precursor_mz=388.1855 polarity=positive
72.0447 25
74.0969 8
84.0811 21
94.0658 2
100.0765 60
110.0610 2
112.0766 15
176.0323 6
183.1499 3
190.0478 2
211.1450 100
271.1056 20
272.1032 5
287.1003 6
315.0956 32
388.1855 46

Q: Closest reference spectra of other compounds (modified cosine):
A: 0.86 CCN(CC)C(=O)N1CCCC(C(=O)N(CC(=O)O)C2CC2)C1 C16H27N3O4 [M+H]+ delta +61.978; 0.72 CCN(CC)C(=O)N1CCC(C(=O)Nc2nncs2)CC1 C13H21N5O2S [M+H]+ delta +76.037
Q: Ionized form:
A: [M+H]+
Q: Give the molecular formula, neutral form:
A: C18H24F3N3O3
Q: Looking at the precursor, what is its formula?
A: C18H25F3N3O3+
Q: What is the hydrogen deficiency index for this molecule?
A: 7
Q: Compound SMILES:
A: CCN(CC)C(=O)N1CCCC(C(=O)Nc2ccc(OC(F)(F)F)cc2)C1
Q: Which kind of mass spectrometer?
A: Bruker timsTOF Pro 2
Q: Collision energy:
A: stepped 20/40/60 eV
Q: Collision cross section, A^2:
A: 193.9
